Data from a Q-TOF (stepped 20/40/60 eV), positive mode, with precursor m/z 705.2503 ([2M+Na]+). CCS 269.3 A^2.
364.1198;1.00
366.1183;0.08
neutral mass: 341.1297
formula: C16H23NO5S
fragments: 364.1198 C16H23NNaO5S+
